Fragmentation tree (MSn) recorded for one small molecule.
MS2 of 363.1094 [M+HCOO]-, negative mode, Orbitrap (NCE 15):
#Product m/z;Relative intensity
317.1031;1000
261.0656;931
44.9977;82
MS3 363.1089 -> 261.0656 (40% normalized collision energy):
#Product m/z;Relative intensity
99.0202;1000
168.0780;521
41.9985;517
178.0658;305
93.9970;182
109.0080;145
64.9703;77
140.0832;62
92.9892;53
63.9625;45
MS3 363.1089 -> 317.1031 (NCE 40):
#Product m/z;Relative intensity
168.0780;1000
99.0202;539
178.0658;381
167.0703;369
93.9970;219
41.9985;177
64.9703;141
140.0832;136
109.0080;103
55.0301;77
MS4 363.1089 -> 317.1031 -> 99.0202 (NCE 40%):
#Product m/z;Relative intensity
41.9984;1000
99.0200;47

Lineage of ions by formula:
C11H19N6O6S- -(CH2O2)-> C10H17N6O4S-
Question: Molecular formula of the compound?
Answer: C10H18N6O4S
Question: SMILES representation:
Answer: CNS(=O)(=O)N1CCN(C(=O)Cn2ncn(C)c2=O)CC1
